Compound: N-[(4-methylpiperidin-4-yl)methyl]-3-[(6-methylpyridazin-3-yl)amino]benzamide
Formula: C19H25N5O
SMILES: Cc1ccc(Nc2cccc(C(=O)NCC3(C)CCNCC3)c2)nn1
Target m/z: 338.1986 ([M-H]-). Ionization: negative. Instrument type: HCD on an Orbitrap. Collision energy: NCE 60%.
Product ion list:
S [above 30% of base peak]: [184.0872 [C11H10N3-] / 108.0562 [C5H6N3-] / 182.0717 [C11H8N3-]]
M [5-30%]: [41.9980 [CNO-]]
